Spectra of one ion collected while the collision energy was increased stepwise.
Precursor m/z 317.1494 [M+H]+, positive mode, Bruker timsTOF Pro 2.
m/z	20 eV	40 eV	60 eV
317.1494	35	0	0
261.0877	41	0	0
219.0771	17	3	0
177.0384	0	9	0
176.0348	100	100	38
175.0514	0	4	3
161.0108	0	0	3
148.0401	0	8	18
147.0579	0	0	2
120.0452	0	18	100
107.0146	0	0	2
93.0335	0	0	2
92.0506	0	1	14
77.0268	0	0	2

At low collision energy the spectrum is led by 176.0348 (C9H6NO3+); at high energy, 120.0452 (C7H6NO+) takes over.
formula: C17H20N2O4
smiles: Cn1c(=O)oc2c(C(=O)N3CCOCC3CC3CC3)cccc21
